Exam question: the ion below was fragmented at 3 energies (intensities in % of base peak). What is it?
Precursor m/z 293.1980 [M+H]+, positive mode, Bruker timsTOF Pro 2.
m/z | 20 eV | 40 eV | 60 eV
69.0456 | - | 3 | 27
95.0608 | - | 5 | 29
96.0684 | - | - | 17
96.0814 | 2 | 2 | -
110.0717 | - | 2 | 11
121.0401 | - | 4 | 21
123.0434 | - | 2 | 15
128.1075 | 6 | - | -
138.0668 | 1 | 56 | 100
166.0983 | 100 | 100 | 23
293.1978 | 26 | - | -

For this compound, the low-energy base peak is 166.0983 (C8H12N3O+) and the high-energy base peak is 138.0668 (C6H8N3O+).
Formula: C15H24N4O2
Smiles: CCn1nc(C)c(NC(=O)N2CC=C(COC)CC2)c1C
